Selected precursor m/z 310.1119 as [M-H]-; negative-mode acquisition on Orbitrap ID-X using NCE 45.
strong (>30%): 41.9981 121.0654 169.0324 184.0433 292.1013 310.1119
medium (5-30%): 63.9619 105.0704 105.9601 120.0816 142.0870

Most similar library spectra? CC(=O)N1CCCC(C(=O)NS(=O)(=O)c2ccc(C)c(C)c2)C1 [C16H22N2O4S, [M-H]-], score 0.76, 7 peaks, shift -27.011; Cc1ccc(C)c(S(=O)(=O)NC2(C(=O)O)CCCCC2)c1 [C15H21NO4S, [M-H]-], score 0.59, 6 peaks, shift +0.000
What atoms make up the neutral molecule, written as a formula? C15H21NO4S
Key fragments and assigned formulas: 184.0433 C8H10NO2S-, 169.0324 C8H9O2S-, 41.9981 CNO-
Assigned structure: Cc1ccc(S(=O)(=O)NC(=O)C2CCOC(C)C2)c(C)c1
